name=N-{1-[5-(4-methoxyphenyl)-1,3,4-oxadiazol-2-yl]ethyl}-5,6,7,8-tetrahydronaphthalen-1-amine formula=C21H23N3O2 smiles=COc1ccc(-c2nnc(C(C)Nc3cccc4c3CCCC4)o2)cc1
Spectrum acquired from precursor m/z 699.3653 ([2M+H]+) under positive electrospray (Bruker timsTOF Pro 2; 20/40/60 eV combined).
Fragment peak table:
Peak | m/z (Th) | Height | Annotation
---: | ---: | ---: | ---:
1 | 146.095 | 8.5 | C10H12N+
2 | 174.127 | 100.0 | C12H16N+
3 | 203.085 | 12.5 | 
4 | 237.094 | 10.8 | 
5 | 350.186 | 59.7 | C21H24N3O2+
